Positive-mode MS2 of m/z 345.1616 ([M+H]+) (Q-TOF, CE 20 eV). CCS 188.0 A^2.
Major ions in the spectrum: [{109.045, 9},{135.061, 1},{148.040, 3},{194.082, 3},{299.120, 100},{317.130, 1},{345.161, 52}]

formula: C19H21FN2O3
rdbe: 10
groups: ester; amide; benzene ring; aryl fluoride
smiles: c1(C(=O)OCC)[nH]c(C)c(C(=O)N2CC(c3cccc(F)c3)C2)c1C
